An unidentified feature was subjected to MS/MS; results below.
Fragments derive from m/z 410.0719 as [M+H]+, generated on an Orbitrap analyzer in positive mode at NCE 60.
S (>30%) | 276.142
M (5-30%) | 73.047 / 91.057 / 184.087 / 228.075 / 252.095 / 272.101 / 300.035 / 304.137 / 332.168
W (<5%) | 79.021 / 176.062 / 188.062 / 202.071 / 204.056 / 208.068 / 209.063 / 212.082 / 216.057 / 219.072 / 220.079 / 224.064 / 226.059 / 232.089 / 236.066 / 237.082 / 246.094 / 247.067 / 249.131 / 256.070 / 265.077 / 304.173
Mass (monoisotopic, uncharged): 409.0651
Ion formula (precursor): C14H16F3N3O6P+
Main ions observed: 272.101 C12H13F3N3O+
Q: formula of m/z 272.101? C12H13F3N3O+
Which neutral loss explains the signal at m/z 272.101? C2H3O5P
Formula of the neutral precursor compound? C14H15F3N3O6P
What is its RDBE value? 8
What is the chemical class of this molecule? Organoheterocyclic compounds > Diazanaphthalenes > Benzodiazines
Q: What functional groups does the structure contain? aniline nitrogen, benzene ring, morpholine, trifluoromethyl
Which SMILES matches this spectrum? O=c1[nH]c2cc(C(F)(F)F)c(N3CCOCC3)cc2n(CP(=O)(O)O)c1=O
Proposed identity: Fanapanel
